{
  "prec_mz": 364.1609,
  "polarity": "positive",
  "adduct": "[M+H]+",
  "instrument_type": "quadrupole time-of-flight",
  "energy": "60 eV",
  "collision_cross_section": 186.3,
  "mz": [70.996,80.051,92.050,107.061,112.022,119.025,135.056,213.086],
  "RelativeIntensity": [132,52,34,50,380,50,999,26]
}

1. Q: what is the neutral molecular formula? C17H22FN5OS
2. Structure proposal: Cc1cncc(NC(=O)NCC2CC(F)CN2Cc2csc(C)n2)c1
